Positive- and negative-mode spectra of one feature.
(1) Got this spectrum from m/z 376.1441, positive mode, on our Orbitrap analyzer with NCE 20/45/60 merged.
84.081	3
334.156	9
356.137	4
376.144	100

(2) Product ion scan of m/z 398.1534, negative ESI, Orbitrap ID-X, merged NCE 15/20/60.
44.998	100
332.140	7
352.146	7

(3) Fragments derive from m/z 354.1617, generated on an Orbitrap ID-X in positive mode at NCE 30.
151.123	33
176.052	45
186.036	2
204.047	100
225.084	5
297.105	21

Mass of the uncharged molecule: 353.1549 from 376.1441 as [M+Na]+, 353.1552 from 398.1534 as [M+HCOO]-, 353.1544 from 354.1617 as [M+H]+.
FORMULA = C17H21F2N3O3
FRAGMENTS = from the [M+Na]+ precursor, 356.137 C17H20FN3NaO3+; 334.156 C17H21FN3O3+; 84.081 C5H10N+
SMILES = O=C(NC1CC1)C1CCCN(C(=O)c2cccc(OCC(F)F)n2)C1
